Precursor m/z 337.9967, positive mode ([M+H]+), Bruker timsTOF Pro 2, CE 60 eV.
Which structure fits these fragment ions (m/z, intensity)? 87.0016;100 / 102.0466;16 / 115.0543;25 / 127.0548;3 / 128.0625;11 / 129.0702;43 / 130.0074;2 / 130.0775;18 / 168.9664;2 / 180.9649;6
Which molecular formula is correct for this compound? C13H12BrN3OS. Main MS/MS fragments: 180.9649 C8H6Br+, 130.0775 C10H10+, 129.0702 C10H9+, 128.0625 C10H8+, 87.0016 C2H3N2S+. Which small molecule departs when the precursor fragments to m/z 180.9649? C5H7N3OS. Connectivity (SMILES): O=C(NC1(c2cccc(Br)c2)CCC1)c1cnns1.
